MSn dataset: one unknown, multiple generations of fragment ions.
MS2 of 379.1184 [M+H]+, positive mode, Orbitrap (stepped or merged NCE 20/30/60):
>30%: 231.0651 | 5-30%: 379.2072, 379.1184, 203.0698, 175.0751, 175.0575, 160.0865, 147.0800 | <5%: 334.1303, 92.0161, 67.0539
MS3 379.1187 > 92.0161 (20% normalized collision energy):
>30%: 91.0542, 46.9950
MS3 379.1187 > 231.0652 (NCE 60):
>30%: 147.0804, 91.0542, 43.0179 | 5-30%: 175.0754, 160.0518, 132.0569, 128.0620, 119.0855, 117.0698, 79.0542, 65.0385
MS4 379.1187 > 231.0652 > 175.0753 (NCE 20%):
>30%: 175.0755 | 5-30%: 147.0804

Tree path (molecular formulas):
C22H19O6+ -(C9H8O2)-> C13H11O4+ -(C2O2)-> C11H11O2+
Q: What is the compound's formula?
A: C22H18O6
Q: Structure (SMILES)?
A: Cc1cc2oc(=O)c(C)c(C)c2c2c1C(=O)CC(c1ccc3c(c1)OCO3)O2
Q: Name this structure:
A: 2-(1,3-benzodioxol-5-yl)-5,9,10-trimethyl-2,3-dihydro-4H,8H-pyrano[2,3-f]chromene-4,8-dione
